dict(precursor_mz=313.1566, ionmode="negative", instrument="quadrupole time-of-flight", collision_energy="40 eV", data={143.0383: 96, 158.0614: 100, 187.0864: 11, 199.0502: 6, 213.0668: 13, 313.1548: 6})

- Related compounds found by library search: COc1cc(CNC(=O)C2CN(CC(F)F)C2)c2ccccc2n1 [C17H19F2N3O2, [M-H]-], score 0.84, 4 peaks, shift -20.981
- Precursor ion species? [M-H]-
- Formulas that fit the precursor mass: C11H22N8OS (+0.5 ppm), C18H22N2O3 (+2.7 ppm), C12H23N6O2P (+5.9 ppm); 35 CHNOPSFCl formulas within 10 ppm
- Deduce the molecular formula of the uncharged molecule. C18H22N2O3
- Enter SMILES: c12ccccc1nc(OC)cc2CNC(=O)C1(C)CCOCC1
